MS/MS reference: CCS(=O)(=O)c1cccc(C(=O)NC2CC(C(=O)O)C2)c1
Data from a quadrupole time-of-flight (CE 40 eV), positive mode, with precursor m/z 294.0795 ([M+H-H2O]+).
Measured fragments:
- 197.027/999
- 169.032/45
- 169.029/154
- 168.999/73
- 168.993/210
- 168.014/62
- 159.027/56
- 152.028/64
- 151.019/48
- 142.995/46
- 141.003/201
- 140.998/151
- 113.001/52
- 104.026/98
- 94.996/72
- 91.052/66
- 76.032/55
Collision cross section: 176.3
